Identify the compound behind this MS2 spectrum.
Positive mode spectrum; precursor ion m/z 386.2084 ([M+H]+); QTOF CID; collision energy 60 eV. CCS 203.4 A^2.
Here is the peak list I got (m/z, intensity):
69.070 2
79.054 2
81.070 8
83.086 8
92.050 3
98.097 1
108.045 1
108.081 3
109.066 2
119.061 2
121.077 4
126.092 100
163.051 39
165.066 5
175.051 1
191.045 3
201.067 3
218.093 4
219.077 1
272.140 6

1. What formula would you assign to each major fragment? 163.051 C8H7N2O2+, 126.092 C7H12NO+, 81.070 C6H9+
2. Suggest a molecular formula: C21H27N3O4
3. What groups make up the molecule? amide; benzene ring
4. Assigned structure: Cn1c(=O)oc2cc(NC(=O)C3CCC(NC(=O)C4CCCC4)CC3)ccc21
